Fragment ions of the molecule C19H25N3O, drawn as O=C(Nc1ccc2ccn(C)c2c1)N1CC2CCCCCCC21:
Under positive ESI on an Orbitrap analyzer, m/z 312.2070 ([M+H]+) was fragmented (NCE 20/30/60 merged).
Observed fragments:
peak_mz = [55.054, 67.054, 79.054, 81.070, 91.054, 123.117, 131.073, 132.044, 132.068, 140.143, 145.076, 147.091, 158.047, 159.091, 162.128, 173.071, 185.071, 202.097, 312.207]
rel = [3, 6, 3, 15, 2, 4, 5, 3, 2, 17, 31, 3, 10, 2, 2, 72, 5, 100, 28]
